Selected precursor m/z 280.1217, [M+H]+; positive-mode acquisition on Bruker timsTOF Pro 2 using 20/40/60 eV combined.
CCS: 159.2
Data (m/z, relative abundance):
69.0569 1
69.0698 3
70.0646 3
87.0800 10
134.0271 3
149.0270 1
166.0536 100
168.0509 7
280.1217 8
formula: C11H21NO5S
smiles: CCC(C)(CO)C(=O)NC1CS(=O)(=O)CC1OC
